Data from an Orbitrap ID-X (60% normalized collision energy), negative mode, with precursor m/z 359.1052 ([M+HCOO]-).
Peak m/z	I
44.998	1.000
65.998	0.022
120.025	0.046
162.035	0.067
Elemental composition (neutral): C17H15FN2O3
Rings/DBs: 11
Which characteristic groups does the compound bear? amide, benzene ring, furan, aryl fluoride
Putative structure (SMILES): Cc1cc(C(=O)NCc2cc(-c3ccc(F)cc3)on2)c(C)o1
